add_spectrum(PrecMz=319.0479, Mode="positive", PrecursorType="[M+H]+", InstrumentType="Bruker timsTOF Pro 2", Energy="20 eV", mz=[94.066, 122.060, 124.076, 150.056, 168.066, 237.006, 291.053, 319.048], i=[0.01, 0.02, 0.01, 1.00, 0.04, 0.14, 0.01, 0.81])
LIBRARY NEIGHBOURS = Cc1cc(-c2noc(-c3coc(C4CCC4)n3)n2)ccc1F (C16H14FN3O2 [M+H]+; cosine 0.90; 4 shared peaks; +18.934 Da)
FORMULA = C11H9F3N4O2S
PRECURSOR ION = C11H10F3N4O2S+
FRAGMENTS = 237.006 C6H4F3N4OS+; 150.056 C8H8NO2+
SMILES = O=C(Nc1nnc(C(F)(F)F)s1)c1coc(CC2CC2)n1
